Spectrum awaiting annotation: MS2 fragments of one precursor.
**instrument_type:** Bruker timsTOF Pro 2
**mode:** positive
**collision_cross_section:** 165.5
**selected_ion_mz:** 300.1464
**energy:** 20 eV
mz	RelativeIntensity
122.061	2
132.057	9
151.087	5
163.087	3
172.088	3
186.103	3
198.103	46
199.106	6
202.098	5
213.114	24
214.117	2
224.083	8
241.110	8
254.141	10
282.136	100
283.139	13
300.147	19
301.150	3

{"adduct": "[M+H]+", "neutral_losses": "H2O (water) to 282.136", "formula": "C15H17N5O2", "rdbe": "10", "smiles": "c1(CC2(O)CCCN(c3cccc(C#N)n3)C2)nc(C)no1", "name": "6-{3-hydroxy-3-[(3-methyl-1,2,4-oxadiazol-5-yl)methyl]piperidin-1-yl}pyridine-2-carbonitrile"}
